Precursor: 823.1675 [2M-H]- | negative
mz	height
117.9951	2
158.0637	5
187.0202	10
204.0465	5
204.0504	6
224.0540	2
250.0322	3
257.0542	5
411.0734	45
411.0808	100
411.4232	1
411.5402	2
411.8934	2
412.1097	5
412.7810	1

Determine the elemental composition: C19H16F4N2O2S
Which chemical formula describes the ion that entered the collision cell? C38H31F8N4O4S2-
Annotated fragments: 257.0542 C11H8F3N2O2-, 204.0465 C11H7FNO2-, 187.0202 C11H4FO2-
Groups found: amide, lactam, thioether, benzene ring, trifluoromethyl, aryl fluoride
In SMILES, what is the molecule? O=C(Nc1cccc(C(F)(F)F)c1)C1CSC(Cc2ccccc2F)C(=O)N1
MS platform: Bruker timsTOF Pro 2
CE: 20/40/60 eV combined
CCS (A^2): 274.3
